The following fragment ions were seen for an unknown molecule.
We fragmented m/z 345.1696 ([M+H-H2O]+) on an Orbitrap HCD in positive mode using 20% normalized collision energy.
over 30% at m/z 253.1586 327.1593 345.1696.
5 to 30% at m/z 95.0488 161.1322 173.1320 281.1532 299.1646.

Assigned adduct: [M+H-H2O]+. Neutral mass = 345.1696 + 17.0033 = 362.1729 Da.
Note: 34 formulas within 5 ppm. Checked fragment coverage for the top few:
C20H26O6 -0.1 ppm, 100%
C13H26N6O4S -2.0 ppm, 100%
C15H27ClN4O4 +2.2 ppm, 100%
C17H27FO7 -3.3 ppm, 87%
Tied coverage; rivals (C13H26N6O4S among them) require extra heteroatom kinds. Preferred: C20H26O6, -0.1 ppm, RDBE 8.
What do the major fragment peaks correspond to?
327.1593 C20H23O4+, loss of water (H2O)
299.1646 C19H23O3+, loss of formic acid (or H2O + CO) (CH2O2)
281.1532 C19H21O2+, loss of CH4O3
253.1586 C18H21O+, loss of C2H4O4
173.1320 C13H17+, loss of C7H8O5
161.1322 C12H17+, loss of C8H8O5
95.0488 C6H7O+, loss of C14H18O4
Which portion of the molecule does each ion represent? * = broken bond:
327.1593 *C1OCC23C(*)CC(C)C4(CC(c5ccoc5)OC4=O)C2CCCC13
95.0488 *CC(*)c1ccoc1
Identify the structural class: Terpene lactones
Identity: Teukotschyn, C20H26O6, structure CC1CC(O)C23COC(O)C2CCCC3C12CC(c1ccoc1)OC2=O.
